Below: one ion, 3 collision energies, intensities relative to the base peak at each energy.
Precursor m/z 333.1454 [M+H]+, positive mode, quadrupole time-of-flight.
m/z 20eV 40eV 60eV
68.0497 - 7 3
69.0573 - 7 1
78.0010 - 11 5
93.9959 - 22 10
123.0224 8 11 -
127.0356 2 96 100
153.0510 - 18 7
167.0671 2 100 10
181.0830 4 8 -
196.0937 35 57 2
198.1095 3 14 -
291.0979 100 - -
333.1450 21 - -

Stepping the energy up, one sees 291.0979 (C12H17F2N2O2S+) lose its lead to 127.0356 (C7H5F2+).
FRAGMENTS: 291.0979 C12H17F2N2O2S+; 198.1095 C11H14F2N+; 196.0937 C11H12F2N+; 167.0671 C10H9F2+; 153.0510 C9H7F2+; 127.0356 C7H5F2+; 123.0224 C2H7N2O2S+; 93.9959 CH4NO2S+
FORMULA: C15H22F2N2O2S
SMILES: CC(C)N(C)S(=O)(=O)N1CCCC(c2cc(F)ccc2F)C1
